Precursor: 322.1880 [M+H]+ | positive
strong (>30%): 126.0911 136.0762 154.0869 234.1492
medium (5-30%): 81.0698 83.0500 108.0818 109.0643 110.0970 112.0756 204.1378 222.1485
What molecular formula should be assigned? C15H23N5O3. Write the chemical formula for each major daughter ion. 234.1492 C14H20NO2+, 154.0869 C8H12NO2+, 136.0762 C8H10NO+, 126.0911 C7H12NO+, 110.0970 C7H12N+. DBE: 7. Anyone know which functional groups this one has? amide; alcohol; pyrrolidine. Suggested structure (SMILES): O=C(CC1(n2cnnn2)CCOCC1)N1CCC2CCC(O)C21. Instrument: Bruker timsTOF Pro 2. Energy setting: 40 eV. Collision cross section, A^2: 169.2.
